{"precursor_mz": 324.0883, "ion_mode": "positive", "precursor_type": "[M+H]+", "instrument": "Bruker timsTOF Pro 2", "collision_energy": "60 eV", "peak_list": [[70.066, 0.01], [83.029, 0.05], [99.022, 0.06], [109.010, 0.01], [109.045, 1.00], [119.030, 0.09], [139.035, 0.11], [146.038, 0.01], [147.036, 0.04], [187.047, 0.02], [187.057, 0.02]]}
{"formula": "C13H16F3NO3S", "smiles": "CN(C1CCOC1)S(=O)(=O)c1ccc(CC(F)(F)F)cc1", "name": "N-methyl-N-(oxolan-3-yl)-4-(2,2,2-trifluoroethyl)benzene-1-sulfonamide"}
